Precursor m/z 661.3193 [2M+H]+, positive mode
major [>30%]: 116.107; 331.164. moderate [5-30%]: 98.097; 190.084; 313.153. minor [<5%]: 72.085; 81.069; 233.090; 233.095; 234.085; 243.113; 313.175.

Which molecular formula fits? C16H21F3N2O2. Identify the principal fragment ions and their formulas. 190.084 C9H11F3N+; 116.107 C6H14NO+; 98.097 C6H12N+; 81.069 C6H9+. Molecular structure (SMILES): CC1(C)C(O)CC1NC(=O)NC(Cc1ccccc1)C(F)(F)F. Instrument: Bruker timsTOF Pro 2. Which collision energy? 40 eV. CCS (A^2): 244.2.
